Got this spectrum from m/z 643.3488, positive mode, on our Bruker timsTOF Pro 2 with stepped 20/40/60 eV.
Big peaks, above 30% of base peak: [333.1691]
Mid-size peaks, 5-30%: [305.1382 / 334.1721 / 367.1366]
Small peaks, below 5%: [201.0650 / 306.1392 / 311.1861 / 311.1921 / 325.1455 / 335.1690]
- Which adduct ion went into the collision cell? [2M+Na]+
- Monoisotopic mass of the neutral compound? 310.1794
- Which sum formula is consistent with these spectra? C18H22N4O
- Exercise: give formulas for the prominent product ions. 333.1691 C18H22N4NaO+, 305.1382 C16H18N4NaO+
- Structure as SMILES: O=C(NCCc1nncn1C1CC1)C1(c2ccccc2)CCC1
